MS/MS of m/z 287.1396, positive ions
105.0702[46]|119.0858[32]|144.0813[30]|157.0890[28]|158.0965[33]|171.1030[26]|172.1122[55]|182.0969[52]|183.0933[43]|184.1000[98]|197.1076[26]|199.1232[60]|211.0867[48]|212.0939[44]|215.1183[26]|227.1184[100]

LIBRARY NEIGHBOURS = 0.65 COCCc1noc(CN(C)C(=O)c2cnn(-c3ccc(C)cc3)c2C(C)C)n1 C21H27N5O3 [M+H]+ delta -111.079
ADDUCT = [M+H]+
NEUTRAL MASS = 286.1317
FORMULA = C16H18N2O3
FRAGMENTS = 227.1184 C14H15N2O+; 212.0939 C13H12N2O+; 211.0867 C13H11N2O+; 199.1232 C13H15N2+; 184.1000 C12H12N2+; 182.0969 C13H12N+; 172.1122 C12H14N+; 105.0702 C8H9+
SMILES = COCC(=O)Nc1cccnc1Oc1cccc(C)c1C
NAME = N-[2-(2,3-dimethylphenoxy)pyridin-3-yl]-2-methoxyacetamide
INSTRUMENT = Bruker timsTOF Pro 2
COLLISION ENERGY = 40 eV
CCS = 168.5
